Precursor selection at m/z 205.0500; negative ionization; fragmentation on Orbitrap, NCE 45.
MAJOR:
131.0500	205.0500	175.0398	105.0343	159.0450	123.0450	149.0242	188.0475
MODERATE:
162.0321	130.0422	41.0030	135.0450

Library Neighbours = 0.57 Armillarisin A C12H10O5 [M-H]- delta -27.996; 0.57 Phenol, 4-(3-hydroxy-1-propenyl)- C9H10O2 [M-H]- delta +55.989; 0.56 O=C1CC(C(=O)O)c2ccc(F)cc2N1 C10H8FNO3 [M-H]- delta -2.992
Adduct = [M-H]-
Neutral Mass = 206.0579
Formula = C11H10O4
Fragments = 188.0475 C11H8O3-; 175.0398 C10H7O3-; 162.0321 C9H6O3-; 159.0450 C10H7O2-; 135.0450 C8H7O2-; 131.0500 C9H7O-; 130.0422 C9H6O-
Smiles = Cc1cc(O)cc2c(=O)oc(CO)cc12
